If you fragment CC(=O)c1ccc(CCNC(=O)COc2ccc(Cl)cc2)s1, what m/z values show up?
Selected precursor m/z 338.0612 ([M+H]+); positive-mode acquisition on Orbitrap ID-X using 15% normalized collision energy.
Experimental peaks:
strong (>30%): 296.0512 [C14H15ClNO2S+] 153.0367 [C8H9OS+]
medium (5-30%): 338.0609 [C16H17ClNO3S+] 186.0316 [C8H9ClNO2+] 111.0262 [C6H7S+]
